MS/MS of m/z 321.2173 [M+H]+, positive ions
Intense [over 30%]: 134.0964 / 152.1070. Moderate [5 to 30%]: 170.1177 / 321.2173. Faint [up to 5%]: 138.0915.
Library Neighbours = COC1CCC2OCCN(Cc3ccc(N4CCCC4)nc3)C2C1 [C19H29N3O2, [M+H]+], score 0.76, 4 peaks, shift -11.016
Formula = C18H28N2O3
Fragments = 170.1177 C9H16NO2+, 152.1070 C9H14NO+, 134.0964 C9H12N+
Smiles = COC(C1CCCN1)C(C)C(=O)NC(C)C(O)c1ccccc1
Name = Dap-NE
Instrument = Orbitrap ID-X
Collision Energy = NCE 15%
